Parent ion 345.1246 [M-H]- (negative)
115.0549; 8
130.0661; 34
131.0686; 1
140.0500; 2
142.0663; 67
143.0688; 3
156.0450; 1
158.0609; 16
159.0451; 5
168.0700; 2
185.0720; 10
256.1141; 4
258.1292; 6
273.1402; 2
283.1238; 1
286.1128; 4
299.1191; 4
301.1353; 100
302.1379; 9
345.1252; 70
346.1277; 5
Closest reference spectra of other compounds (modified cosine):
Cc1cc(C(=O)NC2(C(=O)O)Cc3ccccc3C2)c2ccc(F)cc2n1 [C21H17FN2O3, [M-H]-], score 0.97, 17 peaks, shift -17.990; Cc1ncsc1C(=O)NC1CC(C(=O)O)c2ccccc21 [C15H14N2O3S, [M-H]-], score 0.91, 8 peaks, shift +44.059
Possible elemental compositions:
C21H18N2O3 (+0.4 ppm), C18H22ClF3O (+2.2 ppm), C10H20F2N4O7 (+5.4 ppm), C18H22N2O3S (-9.4 ppm); 79 CHNOPSFCl formulas within 10 ppm
Molecular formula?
C21H18N2O3
What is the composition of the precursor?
C21H17N2O3-
List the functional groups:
carboxylic acid; amide; benzene ring; pyridine
Deduced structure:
Cc1cc(C(=O)NC2(C(=O)O)Cc3ccccc3C2)c2ccccc2n1
Instrument:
Bruker timsTOF Pro 2
Energy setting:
20/40/60 eV combined
Collision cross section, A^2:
191.3
